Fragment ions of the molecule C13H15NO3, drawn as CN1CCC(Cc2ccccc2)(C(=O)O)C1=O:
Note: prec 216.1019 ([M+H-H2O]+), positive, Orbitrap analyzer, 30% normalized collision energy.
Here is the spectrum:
Peak: 91.0542, Intensity: 82 = C7H7+
Peak: 129.0697, Intensity: 40 = C10H9+
Peak: 131.0854, Intensity: 999 = C10H11+
Peak: 157.0645, Intensity: 45 = C11H9O+
Peak: 159.0803, Intensity: 642 = C11H11O+
Peak: 160.1123, Intensity: 29 = C11H14N+
Peak: 170.0965, Intensity: 36 = C12H12N+
Peak: 188.1071, Intensity: 84 = C12H14NO+
Peak: 198.0915, Intensity: 41 = C13H12NO+
Peak: 216.1018, Intensity: 508 = C13H14NO2+
